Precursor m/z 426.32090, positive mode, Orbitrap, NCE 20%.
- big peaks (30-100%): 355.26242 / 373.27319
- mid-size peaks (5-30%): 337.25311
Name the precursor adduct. [M+NH4]+. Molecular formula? C24H40O5. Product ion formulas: 373.27319 C24H37O3+, 355.26242 C24H35O2+, 337.25311 C24H33O+. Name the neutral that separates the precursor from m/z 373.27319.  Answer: H7NO2. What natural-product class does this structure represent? Terpenoids; Steroids. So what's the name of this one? cholic acid. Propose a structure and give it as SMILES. C1C(O)CCC2(C)C1CC(O)C1C2CC(O)C2(C)C(C(C)CCC(=O)O)CCC12. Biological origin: Homo sapiens, Caenorhabditis elegans.
